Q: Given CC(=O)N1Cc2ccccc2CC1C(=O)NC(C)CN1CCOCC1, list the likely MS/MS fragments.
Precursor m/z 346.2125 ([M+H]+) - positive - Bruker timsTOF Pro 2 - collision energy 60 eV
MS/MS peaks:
86.060:44 105.070:28 115.054:49 117.057:53 128.107:28 130.065:352 132.081:999
CCS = 179.8
